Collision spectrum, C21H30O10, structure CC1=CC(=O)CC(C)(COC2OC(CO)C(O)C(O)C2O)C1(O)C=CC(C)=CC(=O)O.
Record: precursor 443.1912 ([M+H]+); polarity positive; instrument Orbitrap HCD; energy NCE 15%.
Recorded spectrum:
- low abundance (≤ 5 %): 187.1119; 281.1386
- less abundant (5–30 %): 245.1175; 135.0806; 215.1072
- abundant (> 30 %): 263.1278; 233.1175; 153.0184
